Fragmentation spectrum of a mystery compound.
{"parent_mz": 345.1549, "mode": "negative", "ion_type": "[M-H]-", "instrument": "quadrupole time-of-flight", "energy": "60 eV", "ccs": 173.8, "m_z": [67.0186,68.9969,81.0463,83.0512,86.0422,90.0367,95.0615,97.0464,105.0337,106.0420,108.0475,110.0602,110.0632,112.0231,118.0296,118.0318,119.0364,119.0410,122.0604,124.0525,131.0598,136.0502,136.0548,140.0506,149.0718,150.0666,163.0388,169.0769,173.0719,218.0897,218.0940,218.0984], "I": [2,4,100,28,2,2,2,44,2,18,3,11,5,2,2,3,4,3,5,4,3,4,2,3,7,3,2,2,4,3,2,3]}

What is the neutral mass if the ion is [M-H]-? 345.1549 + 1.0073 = 346.1622 Da.
The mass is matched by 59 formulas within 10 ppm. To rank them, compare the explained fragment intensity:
C15H21F3N4O2 +1.5 ppm, 98%
C15H24F2N4OS -4.9 ppm, 97%
C10H19FN10O3 -1.1 ppm, 96%
C18H20F2N4O +4.8 ppm, 95%
m/z 68.9969: CF3- (C15H21F3N4O2); unassigned (C15H24F2N4OS).
Scoring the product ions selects C15H21F3N4O2 (mass error +1.5 ppm, RDBE 6).
Product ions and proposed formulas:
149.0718 C8H9N2O-, loss of C7H11F3N2O
122.0604 C7H8NO-, loss of C8H12F3N3O
110.0602 C6H8NO-, loss of C9H12F3N3O
83.0512 C5H7O-, loss of C10H13F3N4O
81.0463 C4H5N2-, loss of C11H15F3N2O2
Observed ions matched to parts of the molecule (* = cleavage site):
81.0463 *c1cn[nH]c1C
We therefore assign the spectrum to CCN(CC(F)(F)F)C(=O)C1CCCN(C(=O)c2cn[nH]c2C)C1, a compound of formula C15H21F3N4O2.
Some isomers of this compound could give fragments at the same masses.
